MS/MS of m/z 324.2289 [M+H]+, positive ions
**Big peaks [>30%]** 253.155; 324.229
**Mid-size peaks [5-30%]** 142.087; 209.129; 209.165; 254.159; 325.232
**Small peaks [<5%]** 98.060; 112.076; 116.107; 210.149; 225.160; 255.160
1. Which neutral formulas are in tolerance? C17H29N3O3 (+2.3 ppm), C15H34NO4P (-2.9 ppm), C12H30ClN7O (+4.9 ppm), C10H26FN9O2 (+7.0 ppm), C15H28F3N3O (+9.8 ppm); 15 CHNOPSFCl formulas within 10 ppm
2. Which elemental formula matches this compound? C17H29N3O3
3. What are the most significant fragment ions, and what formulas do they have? 253.155 C13H21N2O3+, 210.149 C12H20NO2+, 209.165 C12H21N2O+, 209.129 C11H17N2O2+, 142.087 C7H12NO2+, 98.060 C5H8NO+
4. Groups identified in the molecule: amide; alcohol; urea; piperidine; pyrrolidine
5. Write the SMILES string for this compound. CCC1CN(C(=O)C2CCN(C(=O)N3CCCC3)CC2)CC1O
6. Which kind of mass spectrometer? Bruker timsTOF Pro 2
7. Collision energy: 20 eV
8. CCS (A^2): 180.5
